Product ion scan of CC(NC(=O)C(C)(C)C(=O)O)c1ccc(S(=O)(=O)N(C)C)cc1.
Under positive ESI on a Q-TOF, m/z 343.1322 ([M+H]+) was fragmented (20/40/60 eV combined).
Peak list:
212.0747 567 C10H14NO2S+
190.1233 166 C12H16NO+
148.1127 999
146.0968 52
133.0890 122
132.0815 69 C9H10N+
132.0659 42 C5H10NO3+
114.0553 60 C5H8NO2+
104.0618 44 C8H8+
103.0549 71 C8H7+
86.0611 49 C4H8NO+
77.0396 45 C6H5+
